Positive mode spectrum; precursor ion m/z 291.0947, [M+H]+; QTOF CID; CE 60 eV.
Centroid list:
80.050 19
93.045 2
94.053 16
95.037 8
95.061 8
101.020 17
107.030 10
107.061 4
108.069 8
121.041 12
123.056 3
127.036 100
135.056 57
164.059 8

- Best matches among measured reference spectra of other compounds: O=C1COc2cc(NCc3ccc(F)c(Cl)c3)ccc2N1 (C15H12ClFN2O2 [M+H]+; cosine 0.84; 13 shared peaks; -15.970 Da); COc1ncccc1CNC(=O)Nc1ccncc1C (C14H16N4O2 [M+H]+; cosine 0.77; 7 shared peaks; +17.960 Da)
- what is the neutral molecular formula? C15H12F2N2O2
- Which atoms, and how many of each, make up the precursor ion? C15H13F2N2O2+
- Give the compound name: 7-{[(2,4-difluorophenyl)methyl]amino}-3,4-dihydro-2H-1,4-benzoxazin-3-one
- Proposed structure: Fc1ccc(CNc2ccc3c(c2)OCC(=O)N3)c(F)c1
